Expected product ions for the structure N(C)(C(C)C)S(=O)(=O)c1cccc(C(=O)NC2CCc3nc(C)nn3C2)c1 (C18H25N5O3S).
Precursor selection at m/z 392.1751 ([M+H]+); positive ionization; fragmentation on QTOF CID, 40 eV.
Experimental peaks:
strong (>30%): 350.1285 198.0224 154.0979 136.0873
medium (5-30%): 392.1757 256.1322 168.9959 105.0339
